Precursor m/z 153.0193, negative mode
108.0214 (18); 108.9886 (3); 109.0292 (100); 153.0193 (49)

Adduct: [M-H]-
Formula: C7H6O4
Class: Benzenoids > Benzene and substituted derivatives > Benzoic acids and derivatives
Np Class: Shikimates and Phenylpropanoids / Phenolic acids (C6-C1)
Name: 2,5-DIHYDROXYBENZOIC ACID
Smiles: O=C(O)c1cc(O)ccc1O
Instrument: Orbitrap ID-X
Collision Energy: NCE 20
